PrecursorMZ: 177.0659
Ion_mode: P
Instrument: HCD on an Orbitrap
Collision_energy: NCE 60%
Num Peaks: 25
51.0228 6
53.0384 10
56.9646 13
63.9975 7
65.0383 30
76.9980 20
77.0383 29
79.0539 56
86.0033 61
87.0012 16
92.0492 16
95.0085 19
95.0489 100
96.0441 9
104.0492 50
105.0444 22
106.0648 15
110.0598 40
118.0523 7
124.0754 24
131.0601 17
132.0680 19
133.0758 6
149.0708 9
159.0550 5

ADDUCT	[M+H]+
FORMULA	C9H8N2O2
SMILES	c12cc(C)ccn1ncc2C(=O)O
NAME	5-methylpyrazolo[1,5-a]pyridine-3-carboxylic acid
